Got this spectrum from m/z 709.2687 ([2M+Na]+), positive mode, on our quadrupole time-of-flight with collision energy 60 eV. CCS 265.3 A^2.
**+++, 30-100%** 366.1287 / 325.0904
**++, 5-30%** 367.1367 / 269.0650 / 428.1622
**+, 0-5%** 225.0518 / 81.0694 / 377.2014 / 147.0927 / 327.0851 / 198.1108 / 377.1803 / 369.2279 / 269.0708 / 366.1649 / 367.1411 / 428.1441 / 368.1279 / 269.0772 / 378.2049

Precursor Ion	C34H40F6N2NaO6+
Formula	C17H20F3NO3
Rdbe	7
Smiles	C=CCOc1ccc(C(F)(F)F)cc1C(=O)NC1CCC(O)CC1
